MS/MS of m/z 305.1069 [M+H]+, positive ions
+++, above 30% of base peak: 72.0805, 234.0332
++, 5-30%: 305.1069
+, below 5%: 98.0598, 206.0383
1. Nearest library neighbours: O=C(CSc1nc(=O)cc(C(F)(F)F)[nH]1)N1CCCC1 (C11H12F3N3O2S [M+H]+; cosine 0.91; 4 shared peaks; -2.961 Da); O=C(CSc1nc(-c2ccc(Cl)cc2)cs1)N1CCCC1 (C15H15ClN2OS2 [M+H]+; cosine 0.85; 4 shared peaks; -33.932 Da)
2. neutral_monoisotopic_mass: 304.0994
3. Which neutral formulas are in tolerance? C14H16N4O2S (+0.7 ppm), C14H13F5N2 (-0.9 ppm), C11H20ClF3N2S (+2.8 ppm); 25 CHNOPSFCl formulas within 5 ppm
4. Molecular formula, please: C14H16N4O2S
5. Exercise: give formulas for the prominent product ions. 234.0332 C10H8N3O2S+, 72.0805 C4H10N+
6. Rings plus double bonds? 9
7. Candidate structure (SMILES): Cc1ccc(C(c2sc3ncnn3c2O)N2CCCC2)o1
8. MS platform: Orbitrap ID-X
9. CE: NCE 15
